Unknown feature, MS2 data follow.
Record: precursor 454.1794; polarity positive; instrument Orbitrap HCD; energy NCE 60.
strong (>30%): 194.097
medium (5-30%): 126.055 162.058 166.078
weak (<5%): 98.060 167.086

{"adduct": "[M+H]+", "formula": "C24H27N3O4S", "smiles": "O=C(NCCN1CCS(=O)(=O)CC1)C1CC(=O)N(c2ccc3c(c2)Cc2ccccc2-3)C1"}
